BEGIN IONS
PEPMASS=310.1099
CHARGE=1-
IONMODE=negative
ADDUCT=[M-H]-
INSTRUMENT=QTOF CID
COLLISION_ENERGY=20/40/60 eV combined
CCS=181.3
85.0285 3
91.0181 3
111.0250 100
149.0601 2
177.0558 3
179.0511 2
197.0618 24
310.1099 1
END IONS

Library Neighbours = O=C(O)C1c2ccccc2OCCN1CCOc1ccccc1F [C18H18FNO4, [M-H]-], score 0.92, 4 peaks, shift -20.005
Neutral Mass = 311.1169
Candidate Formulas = C15H18FNO5 (+0.9 ppm), C16H22FNS2 (-1.9 ppm), C12H19F2NO6 (-2.8 ppm), C10H22ClN5O2S (-3.5 ppm), C10H18F5NO4 (+5.1 ppm); 39 CHNOPSFCl formulas within 10 ppm
Formula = C15H18FNO5
Smiles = CCC(Oc1ccccc1F)C(=O)N1CCOCC1C(=O)O
